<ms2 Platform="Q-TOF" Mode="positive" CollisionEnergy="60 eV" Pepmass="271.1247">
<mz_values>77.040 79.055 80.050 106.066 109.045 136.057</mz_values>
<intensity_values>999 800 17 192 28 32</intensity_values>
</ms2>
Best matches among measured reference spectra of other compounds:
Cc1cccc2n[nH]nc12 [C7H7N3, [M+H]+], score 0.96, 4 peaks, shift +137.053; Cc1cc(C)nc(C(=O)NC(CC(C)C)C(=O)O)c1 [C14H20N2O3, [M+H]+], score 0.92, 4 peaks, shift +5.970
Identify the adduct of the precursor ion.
[M+H]+
Neutral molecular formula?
C16H15FN2O
Give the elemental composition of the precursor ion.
C16H16FN2O+
Are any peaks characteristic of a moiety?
109.045 = fluorobenzyl
Annotated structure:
CCc1cccc(C(=O)N2CCc3cc(F)ccc32)n1
